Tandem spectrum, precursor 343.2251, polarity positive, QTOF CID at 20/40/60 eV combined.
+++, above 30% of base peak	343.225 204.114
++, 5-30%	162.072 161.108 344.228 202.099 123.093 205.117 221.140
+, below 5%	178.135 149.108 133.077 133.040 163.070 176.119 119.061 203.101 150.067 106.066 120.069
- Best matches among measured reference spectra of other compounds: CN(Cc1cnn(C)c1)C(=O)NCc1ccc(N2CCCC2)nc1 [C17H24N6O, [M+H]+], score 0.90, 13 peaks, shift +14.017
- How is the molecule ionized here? [M+H]+
- Formula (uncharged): C18H26N6O
- Formula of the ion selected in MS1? C18H27N6O+
- MS2 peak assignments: 221.140 C11H17N4O+, 204.114 C11H14N3O+, 202.099 C11H12N3O+, 178.135 C10H16N3+, 161.108 C10H13N2+, 123.093 C7H11N2+
- Structure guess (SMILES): Cc1c(C(C)NC(=O)NCc2ccc(N3CCCC3)nc2)cnn1C
